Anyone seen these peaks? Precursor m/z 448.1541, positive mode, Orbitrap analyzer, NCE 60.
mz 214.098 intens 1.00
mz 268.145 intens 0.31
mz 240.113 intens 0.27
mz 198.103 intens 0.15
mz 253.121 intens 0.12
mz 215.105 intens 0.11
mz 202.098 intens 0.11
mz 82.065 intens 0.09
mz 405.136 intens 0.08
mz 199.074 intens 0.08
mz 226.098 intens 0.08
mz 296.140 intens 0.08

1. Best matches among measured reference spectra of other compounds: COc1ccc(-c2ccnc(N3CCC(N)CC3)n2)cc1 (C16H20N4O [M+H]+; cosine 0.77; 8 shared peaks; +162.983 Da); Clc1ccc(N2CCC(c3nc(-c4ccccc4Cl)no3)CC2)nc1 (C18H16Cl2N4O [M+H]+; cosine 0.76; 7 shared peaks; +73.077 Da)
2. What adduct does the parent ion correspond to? [M+H]+
3. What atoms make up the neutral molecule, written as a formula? C24H22ClN5O2
4. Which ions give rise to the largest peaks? 268.145 C16H18N3O+; 240.113 C14H14N3O+; 214.098 C12H12N3O+
5. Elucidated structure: N1(c2cc(-c3ccc(OC)cc3)ncn2)CCC(C(=O)Nc2cc(Cl)ccc2C#N)CC1
